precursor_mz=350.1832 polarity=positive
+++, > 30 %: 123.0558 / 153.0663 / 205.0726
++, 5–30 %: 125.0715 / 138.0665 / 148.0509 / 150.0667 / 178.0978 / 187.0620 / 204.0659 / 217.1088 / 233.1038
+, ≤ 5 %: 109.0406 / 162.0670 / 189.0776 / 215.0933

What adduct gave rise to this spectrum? [M+H]+. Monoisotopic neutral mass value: 349.1750. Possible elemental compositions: C16H23N5O4 (+2.6 ppm), C16H23F4N3O (-5.2 ppm), C18H30Cl2FN (+5.7 ppm); 35 CHNOPSFCl formulas within 10 ppm. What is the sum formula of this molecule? C16H23N5O4. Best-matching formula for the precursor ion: C16H24N5O4+. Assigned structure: CCn1cc(OC2COCC2NC(=O)c2cn(C)nc2COC)cn1. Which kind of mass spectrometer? Bruker timsTOF Pro 2. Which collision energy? 40 eV. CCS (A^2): 181.8.
